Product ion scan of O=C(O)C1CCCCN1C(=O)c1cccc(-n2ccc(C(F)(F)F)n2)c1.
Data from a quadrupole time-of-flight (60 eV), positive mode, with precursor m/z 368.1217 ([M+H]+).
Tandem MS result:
* (116.050;0.18)
* (141.045;0.05)
* (142.053;0.24)
* (164.031;0.11)
* (184.038;0.15)
* (191.042;1.00)
* (211.049;0.71)
* (239.044;0.11)
